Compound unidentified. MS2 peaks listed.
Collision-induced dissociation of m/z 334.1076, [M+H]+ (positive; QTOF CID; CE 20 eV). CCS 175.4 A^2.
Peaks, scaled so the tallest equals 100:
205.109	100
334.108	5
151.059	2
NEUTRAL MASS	333.0993
FRAGMENTS	205.109 C10H13N4O+
FORMULA	C15H16ClN5O2
RDBE	10
SMILES	NC(=O)c1ccc(N2CCCC(Oc3ccc(Cl)cn3)C2)nn1
